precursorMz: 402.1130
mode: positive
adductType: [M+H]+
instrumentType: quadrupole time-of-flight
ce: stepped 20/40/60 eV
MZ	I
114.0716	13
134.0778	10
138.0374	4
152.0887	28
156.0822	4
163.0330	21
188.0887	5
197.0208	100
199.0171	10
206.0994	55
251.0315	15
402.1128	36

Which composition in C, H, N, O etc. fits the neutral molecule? C17H21F2N3O2S2
Please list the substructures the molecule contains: amide, alcohol, thioether, piperidine, thiophene, pyrimidine
2D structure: Cc1sc2ncnc(SCCC(=O)N3CCC(F)(F)C(CO)C3)c2c1C
